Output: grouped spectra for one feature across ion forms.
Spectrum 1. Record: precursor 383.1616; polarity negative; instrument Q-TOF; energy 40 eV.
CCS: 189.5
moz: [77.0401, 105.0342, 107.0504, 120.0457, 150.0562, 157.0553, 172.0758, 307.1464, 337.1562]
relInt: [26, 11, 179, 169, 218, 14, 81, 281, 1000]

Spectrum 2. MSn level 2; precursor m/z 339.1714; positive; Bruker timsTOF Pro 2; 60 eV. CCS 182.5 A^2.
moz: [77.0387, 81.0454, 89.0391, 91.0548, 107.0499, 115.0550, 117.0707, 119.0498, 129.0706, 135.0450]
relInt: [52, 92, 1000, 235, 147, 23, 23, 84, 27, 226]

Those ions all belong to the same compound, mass 338.1634 from 383.1616 as [M+HCOO]-, 338.1641 from 339.1714 as [M+H]+.
FORMULA: C20H22N2O3
FRAGMENTS: from the [M+H]+ precursor, 135.0450 C8H7O2+, 119.0498 C8H7O+, 107.0499 C7H7O+, 91.0548 C7H7+, 89.0391 C7H5+
NAME: 3-(hydroxymethyl)-N-{[(2R,3S)-1-methyl-5-oxo-2-phenylpyrrolidin-3-yl]methyl}benzamide
SMILES: c1cccc(C2C(CNC(=O)c3cccc(CO)c3)CC(=O)N2C)c1
